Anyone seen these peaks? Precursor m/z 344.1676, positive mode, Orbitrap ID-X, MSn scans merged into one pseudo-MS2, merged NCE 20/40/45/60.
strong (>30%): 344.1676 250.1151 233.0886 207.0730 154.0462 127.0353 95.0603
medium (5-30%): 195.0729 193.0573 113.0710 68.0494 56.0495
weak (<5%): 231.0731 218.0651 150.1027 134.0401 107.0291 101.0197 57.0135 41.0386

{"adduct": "[M+H]+", "candidate_formulas": "C12H21N7O5 (-0.3 ppm), C18H19F2N5 (-1.5 ppm), C17H23F2NO4 (+2.4 ppm); 21 CHNOPSFCl formulas within 5 ppm", "formula": "C18H19F2N5", "smiles": "Cc1cn[nH]c1CNC1CCc2nc(-c3ccc(F)cc3F)cn2C1"}
